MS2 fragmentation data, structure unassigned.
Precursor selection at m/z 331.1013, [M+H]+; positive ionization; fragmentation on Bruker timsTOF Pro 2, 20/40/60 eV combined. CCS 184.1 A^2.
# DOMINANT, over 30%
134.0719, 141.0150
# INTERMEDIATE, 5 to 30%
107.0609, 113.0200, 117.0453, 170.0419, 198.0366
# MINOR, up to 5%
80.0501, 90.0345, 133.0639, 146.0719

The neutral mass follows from [M+H]+ as 331.1013 - 1.0073 = 330.0940 Da.
74 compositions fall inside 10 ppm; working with C16H12F2N4O2 (+3.6 ppm; RDBE 12).
Interpreting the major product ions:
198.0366 C9H6F2NO2+, loss of C7H7N3
170.0419 C8H6F2NO+, loss of C8H7N3O
141.0150 C7H3F2O+, loss of C9H10N4O
117.0453 C7H5N2+, loss of C9H8F2N2O2
113.0200 C6H3F2+, loss of C10H10N4O2
Final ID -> O=C(CNC(=O)c1ccc(F)cc1F)Nc1ccc2c[nH]nc2c1 | C16H12F2N4O2
